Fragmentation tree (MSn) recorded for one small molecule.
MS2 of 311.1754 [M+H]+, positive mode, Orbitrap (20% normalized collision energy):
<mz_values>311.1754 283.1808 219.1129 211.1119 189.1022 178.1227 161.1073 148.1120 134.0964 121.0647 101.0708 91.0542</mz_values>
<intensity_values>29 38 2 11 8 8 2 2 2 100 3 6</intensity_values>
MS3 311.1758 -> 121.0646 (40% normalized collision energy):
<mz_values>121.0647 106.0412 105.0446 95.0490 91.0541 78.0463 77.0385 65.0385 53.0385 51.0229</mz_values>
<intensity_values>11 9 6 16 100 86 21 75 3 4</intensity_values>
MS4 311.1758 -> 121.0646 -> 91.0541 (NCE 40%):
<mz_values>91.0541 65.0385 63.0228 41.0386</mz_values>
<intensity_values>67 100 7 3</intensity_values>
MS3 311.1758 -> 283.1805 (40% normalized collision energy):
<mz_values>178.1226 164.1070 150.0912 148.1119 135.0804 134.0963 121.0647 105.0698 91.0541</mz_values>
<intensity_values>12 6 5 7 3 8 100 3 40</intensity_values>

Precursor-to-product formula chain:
C19H23N2O2+ -(C11H14N2O)-> C8H9O+ -(CH2O)-> C7H7+
C19H23N2O2+ -(CO)-> C18H23N2O+
{"formula": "C19H22N2O2", "smiles": "C1(=O)CN(Cc2cccc(OC)c2)CCN1Cc1ccccc1", "name": "1-Benzyl-4-[(3-methoxyphenyl)methyl]piperazin-2-one"}
